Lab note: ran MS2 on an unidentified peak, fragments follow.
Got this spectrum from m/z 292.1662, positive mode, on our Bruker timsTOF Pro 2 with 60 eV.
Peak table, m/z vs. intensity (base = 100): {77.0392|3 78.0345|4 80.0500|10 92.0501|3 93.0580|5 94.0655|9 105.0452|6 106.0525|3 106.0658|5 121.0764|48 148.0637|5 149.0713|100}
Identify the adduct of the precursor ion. [M+H]+. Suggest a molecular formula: C15H21N3O3. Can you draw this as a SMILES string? Cc1ccc(NC(=O)N2CCOC3(CCOC3)C2)c(C)n1.
